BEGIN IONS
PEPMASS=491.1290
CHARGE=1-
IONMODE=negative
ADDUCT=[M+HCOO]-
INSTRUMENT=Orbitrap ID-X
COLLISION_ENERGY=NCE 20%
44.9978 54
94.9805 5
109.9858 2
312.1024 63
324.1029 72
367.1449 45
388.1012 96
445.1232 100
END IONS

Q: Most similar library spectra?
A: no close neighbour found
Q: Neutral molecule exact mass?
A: 446.1312
Q: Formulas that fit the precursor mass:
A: C18H22N8O2S2 (+0.2 ppm), C25H28ClFS2 (+0.7 ppm), C22H23FN2O5S (-0.8 ppm), C15H28FN2O8PS (+4.5 ppm); 147 CHNOPSFCl formulas within 5 ppm
Q: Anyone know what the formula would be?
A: C22H23FN2O5S
Q: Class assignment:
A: Phenylpropanoids and polyketides > 2-arylbenzofuran flavonoids
Q: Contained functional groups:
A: amide; alcohol; aniline nitrogen; sulfonamide; benzene ring; furan; aryl fluoride
Q: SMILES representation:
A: CNC(=O)c1c(-c2ccc(F)cc2)oc2cc(N(CCO)S(C)(=O)=O)c(C3CC3)cc12
Q: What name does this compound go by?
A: Nesbuvir
